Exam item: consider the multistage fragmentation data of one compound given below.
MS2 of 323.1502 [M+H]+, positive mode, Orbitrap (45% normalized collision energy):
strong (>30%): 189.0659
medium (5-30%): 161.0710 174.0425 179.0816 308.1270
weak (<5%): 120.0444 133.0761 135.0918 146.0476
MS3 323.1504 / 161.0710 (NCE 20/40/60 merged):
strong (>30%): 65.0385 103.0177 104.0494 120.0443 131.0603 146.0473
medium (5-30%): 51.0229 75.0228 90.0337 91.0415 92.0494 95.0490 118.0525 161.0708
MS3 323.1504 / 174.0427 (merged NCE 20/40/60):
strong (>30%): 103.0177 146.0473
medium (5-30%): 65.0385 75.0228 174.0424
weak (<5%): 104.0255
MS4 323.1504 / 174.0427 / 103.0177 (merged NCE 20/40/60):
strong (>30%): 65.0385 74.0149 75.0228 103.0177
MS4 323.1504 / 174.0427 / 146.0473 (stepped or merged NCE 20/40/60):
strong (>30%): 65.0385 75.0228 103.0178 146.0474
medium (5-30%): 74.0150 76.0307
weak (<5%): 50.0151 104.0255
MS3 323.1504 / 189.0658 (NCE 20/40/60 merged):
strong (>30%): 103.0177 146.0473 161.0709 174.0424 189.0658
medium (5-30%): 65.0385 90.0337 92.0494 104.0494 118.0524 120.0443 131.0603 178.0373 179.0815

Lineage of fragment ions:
C18H19N4O2+, minus C9H10N2O gives C9H9N2O+
C18H19N4O2+, minus C9H13N2 gives C9H6N2O2+, minus CO gives C8H6N2O+
C18H19N4O2+, minus C8H10N2 gives C10H9N2O2+
FORMULA: C18H18N4O2
SMILES: COc1c2ccc(C(=O)N3CCCc4cnccc43)cc2nn1C
